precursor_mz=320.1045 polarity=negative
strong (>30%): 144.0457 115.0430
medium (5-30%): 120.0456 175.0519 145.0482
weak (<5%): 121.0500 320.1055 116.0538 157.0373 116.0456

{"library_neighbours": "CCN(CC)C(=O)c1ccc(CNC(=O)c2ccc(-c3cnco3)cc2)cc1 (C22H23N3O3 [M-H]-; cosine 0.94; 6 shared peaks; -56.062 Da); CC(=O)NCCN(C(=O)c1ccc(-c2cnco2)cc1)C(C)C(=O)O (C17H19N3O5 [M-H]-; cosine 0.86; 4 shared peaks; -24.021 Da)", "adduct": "[M-H]-", "neutral_mass": "321.1113", "formula": "C18H15N3O3", "fragments": "175.0519 C9H7N2O2-; 144.0457 C9H6NO-; 120.0456 C7H6NO-; 115.0430 C8H5N-", "smiles": "NC(=O)c1ccc(CNC(=O)c2ccc(-c3cnco3)cc2)cc1", "instrument": "Bruker timsTOF Pro 2", "collision_energy": "40 eV", "ccs": "185.1"}
